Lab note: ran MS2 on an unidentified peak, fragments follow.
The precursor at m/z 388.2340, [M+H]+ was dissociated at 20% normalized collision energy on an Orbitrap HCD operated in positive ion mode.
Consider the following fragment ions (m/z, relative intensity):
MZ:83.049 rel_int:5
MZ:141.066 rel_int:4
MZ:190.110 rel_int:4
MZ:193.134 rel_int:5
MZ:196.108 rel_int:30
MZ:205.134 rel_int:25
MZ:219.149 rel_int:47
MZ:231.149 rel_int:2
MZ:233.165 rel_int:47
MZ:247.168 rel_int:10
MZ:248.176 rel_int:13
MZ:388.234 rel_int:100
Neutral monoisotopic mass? 387.2270
Which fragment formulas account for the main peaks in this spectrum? 233.165 C14H21N2O+, 219.149 C13H19N2O+, 196.108 C9H14N3O2+
Loss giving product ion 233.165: C6H9N3O2
Neutral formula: C20H29N5O3
Annotated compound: urapidil
Best-matching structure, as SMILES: N1(CCCNc2cc(=O)n(C)c(=O)n2C)CCN(c2ccccc2OC)CC1
